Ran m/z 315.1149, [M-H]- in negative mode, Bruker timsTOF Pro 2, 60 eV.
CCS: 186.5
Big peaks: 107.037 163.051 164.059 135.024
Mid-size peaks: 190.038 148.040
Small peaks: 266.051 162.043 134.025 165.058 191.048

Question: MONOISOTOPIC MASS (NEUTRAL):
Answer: 316.1223
Question: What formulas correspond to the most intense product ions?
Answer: 190.038 C9H6N2O3-; 164.059 C8H8N2O2-; 163.051 C8H7N2O2-; 148.040 C8H6NO2-
Question: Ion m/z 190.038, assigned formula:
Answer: C9H6N2O3-
Question: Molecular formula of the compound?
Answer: C17H17FN2O3
Question: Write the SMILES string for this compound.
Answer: CNC(=O)c1cc(OC)ccc1NC(=O)Cc1ccc(F)cc1
